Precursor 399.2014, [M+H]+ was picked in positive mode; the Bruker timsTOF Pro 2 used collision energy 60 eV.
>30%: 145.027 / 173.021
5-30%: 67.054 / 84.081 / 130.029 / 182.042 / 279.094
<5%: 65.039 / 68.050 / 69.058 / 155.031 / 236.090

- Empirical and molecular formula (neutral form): C19H25F3N4O2
- Resolved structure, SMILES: C(N)(CNC(=O)NC1CCN(C(=O)c2ccccc2C(F)(F)F)CC1)C1CC1
